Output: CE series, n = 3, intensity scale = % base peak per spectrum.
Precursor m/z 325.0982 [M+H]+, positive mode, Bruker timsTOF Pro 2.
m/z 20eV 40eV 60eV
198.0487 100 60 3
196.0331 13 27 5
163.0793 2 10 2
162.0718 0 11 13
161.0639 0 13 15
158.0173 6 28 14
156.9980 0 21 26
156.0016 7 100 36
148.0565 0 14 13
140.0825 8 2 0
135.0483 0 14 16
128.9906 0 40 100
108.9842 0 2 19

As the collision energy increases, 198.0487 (C10H10ClFN+) gives way to 128.9906 (C6H3ClF+) as the dominant ion.
1. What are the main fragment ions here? 198.0487 C10H10ClFN+, 196.0331 C10H8ClFN+, 162.0718 C10H9FN+, 161.0639 C10H8FN+, 158.0173 C7H6ClFN+, 156.0016 C7H4ClFN+, 148.0565 C9H7FN+, 135.0483 C8H6FN+
2. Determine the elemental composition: C13H14ClFN6O
3. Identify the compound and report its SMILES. O=C(Cn1cnnn1)NC1CCN(c2ccc(Cl)c(F)c2)C1
